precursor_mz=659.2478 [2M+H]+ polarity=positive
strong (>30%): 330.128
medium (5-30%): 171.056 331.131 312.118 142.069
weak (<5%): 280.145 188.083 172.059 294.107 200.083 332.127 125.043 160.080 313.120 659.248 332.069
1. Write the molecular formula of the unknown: C17H19N3O2S
2. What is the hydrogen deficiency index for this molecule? 10
3. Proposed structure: O=C(c1cc(-c2ccccc2)[nH]n1)N1CCC2CCC(C1)S2=O
4. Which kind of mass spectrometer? Bruker timsTOF Pro 2
5. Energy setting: 20/40/60 eV combined
6. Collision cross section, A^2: 242.4
